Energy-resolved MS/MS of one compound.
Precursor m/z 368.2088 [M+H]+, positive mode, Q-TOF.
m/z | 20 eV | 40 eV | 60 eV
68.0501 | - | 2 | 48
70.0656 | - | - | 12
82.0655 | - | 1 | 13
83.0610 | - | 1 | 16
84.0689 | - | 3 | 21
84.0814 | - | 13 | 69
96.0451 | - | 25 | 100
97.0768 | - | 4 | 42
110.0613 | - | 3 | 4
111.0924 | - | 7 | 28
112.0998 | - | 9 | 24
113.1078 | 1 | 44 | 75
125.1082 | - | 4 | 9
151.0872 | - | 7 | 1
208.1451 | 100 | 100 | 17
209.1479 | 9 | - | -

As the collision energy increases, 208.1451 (C11H18N3O+) gives way to 96.0451 (C5H6NO+) as the dominant ion.
For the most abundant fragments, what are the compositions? 208.1451 C11H18N3O+, 113.1078 C6H13N2+, 112.0998 C6H12N2+, 111.0924 C6H11N2+, 97.0768 C5H9N2+, 96.0451 C5H6NO+, 84.0814 C5H10N+, 84.0689 C4H8N2+. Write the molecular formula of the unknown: C20H25N5O2. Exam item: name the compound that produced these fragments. 1-[(5-methyl-1,2-oxazol-4-yl)methyl]-4-{1-[3-(4-methylphenyl)-1,2,4-oxadiazol-5-yl]ethyl}piperazine. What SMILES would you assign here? Cc1ccc(-c2noc(C(C)N3CCN(Cc4cnoc4C)CC3)n2)cc1.
